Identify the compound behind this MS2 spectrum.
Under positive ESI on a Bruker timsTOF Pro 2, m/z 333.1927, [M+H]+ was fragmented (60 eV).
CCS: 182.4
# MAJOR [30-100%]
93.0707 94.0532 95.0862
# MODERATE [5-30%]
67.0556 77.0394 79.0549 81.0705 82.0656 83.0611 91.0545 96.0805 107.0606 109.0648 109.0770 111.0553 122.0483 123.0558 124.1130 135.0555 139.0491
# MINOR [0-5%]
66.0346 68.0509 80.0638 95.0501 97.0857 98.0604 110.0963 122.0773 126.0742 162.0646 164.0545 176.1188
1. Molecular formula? C17H24N4O3
2. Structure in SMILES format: CN1C(=O)COC(C(=O)N2CCC3(CCC3)C2)C1c1cnn(C)c1
